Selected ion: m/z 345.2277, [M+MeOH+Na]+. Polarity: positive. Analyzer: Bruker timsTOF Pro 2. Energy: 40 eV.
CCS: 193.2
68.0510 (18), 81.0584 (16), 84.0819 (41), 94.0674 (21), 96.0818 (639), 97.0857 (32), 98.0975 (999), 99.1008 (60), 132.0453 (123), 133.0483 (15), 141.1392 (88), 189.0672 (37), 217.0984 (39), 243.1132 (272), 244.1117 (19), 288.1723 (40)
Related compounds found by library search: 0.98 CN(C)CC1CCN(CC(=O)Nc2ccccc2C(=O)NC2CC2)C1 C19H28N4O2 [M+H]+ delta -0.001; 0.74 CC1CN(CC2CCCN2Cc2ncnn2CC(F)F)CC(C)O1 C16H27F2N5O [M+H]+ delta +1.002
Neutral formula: C16H26N4O
Telltale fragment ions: 84.0819 = tetrahydropyridinium (piperidine type)
Functional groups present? tertiary amine; urea; pyridine; piperidine
Structure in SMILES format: CCCNC(=O)NC1CCN(CCc2ccncc2)CC1
